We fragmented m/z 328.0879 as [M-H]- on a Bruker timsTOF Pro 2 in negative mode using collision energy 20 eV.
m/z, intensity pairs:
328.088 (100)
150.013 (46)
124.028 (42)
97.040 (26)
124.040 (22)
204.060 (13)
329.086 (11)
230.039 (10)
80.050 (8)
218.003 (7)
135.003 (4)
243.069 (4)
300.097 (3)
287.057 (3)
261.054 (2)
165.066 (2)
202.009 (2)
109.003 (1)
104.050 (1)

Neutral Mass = 329.0946
Candidate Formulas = C15H15N5O2S (+1.6 ppm), C12H13F6N3O (-3.4 ppm), C10H15F4N5OS (+5.6 ppm); 62 CHNOPSFCl formulas within 10 ppm
Formula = C15H15N5O2S
Precursor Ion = C15H14N5O2S-
Smiles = C(=O)(Nc1conc1C)C1CCCN1c1ncnc2sccc12
